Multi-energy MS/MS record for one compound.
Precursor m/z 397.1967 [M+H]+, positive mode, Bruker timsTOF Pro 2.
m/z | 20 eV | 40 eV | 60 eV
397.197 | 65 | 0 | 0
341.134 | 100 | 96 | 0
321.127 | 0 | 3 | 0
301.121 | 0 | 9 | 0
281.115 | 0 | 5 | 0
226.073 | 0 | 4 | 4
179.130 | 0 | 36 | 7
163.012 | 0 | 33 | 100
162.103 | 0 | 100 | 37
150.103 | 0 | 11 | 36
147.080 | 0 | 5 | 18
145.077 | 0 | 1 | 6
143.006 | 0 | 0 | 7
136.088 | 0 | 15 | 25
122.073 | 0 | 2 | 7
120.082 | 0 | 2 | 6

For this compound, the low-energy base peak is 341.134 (C14H16F3N6O+) and the high-energy base peak is 163.012 (C5H2F3N2O+).
Molecular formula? C18H23F3N6O. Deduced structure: CC(C)(C)n1ncc(C(=O)N2CCCC(c3ccnc(N)n3)C2)c1C(F)(F)F. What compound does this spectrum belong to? 4-{1-[1-tert-butyl-5-(trifluoromethyl)-1H-pyrazole-4-carbonyl]piperidin-3-yl}pyrimidin-2-amine.
